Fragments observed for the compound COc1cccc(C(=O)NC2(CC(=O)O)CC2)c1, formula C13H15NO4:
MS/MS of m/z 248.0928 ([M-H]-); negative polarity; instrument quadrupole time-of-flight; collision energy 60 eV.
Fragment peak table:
- DOMINANT: 92.0265 [C6H4O-] 159.0330 [C9H5NO2-]
- INTERMEDIATE: 131.0375 [C8H5NO-] 173.0491 [C10H7NO2-] 188.0704 [C11H10NO2-]
- MINOR: 106.0417 [C7H6O-] 132.0457 [C8H6NO-] 160.0303 186.0546 [C11H8NO2-]
Ion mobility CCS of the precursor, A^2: 159.2
